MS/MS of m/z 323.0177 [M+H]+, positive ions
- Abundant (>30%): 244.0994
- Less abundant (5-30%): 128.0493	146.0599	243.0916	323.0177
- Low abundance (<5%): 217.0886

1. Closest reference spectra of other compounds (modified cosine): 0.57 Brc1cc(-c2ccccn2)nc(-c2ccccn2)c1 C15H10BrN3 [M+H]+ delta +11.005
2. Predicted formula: C17H11BrN2
3. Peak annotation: 244.0994 C17H12N2+; 243.0916 C17H11N2+
4. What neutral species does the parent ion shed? Br (a bromine radical) to 244.0994, BrH (hydrogen bromide) to 243.0916
5. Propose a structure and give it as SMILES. Brc1ccc(-c2cn3c(ccc4ccccc43)n2)cc1
6. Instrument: Orbitrap ID-X
7. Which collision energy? NCE 60%
